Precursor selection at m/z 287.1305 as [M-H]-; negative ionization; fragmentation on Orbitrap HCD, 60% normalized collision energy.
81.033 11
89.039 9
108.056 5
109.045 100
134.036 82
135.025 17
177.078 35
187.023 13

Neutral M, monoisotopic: 288.1386. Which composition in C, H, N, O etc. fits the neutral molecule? C15H17FN4O. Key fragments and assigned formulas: 177.078 C8H9N4O-; 135.025 C8H4FO-; 134.036 C6H4N3O-; 109.045 C7H6F-; 81.033 C3H3N3-. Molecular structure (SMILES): O=C(Cc1cccc(F)c1)Nc1cn[nH]c1C1CCNC1.
